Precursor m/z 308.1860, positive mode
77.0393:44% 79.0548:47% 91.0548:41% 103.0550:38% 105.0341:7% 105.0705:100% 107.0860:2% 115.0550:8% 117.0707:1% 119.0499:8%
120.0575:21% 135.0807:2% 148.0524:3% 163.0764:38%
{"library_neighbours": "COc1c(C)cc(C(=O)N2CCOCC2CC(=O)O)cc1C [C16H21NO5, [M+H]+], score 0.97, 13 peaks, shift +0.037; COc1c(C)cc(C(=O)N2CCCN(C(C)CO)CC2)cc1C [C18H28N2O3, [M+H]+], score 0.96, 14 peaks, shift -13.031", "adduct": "[M+H]+", "neutral_mass": "307.1784", "formula": "C17H25NO4", "precursor_ion": "C17H26NO4+", "fragments": "105.0705 C8H9+, 79.0548 C6H7+, 77.0393 C6H5+", "rdbe": "6", "smiles": "O(C)C1CC(COC)N(C(=O)c2cc(C)c(OC)c(C)c2)C1", "instrument": "Bruker timsTOF Pro 2", "collision_energy": "60 eV", "ccs": "175.1"}
